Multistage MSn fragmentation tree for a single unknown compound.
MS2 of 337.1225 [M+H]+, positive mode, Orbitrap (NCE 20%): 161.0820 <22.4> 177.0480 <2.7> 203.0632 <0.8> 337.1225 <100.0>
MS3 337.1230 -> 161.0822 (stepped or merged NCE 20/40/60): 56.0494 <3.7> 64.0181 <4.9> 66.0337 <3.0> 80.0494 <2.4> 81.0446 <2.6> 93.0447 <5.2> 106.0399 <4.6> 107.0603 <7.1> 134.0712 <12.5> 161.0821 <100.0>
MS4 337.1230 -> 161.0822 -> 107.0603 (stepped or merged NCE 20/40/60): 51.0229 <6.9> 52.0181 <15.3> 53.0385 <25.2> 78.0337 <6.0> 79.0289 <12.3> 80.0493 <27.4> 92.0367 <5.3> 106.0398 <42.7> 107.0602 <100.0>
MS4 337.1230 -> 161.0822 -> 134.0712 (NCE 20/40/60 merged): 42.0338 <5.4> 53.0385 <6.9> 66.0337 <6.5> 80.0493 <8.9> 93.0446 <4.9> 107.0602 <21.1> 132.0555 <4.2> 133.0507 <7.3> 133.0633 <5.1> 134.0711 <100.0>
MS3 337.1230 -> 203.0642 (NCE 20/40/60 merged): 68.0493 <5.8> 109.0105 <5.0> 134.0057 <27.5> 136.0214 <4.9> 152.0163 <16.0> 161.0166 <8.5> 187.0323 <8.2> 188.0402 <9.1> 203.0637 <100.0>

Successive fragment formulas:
C17H17N6S+ -(C9H8N2S)-> C8H9N4+ -(C2H2N2)-> C6H7N2+
C17H17N6S+ -(C9H8N2S)-> C8H9N4+ -(CHN)-> C7H8N3+
C17H17N6S+ -(C6H6N4)-> C11H11N2S+
formula: C17H16N6S
smiles: c1ccc2c(N3CCN(c4nccn5nccc45)CC3)nsc2c1
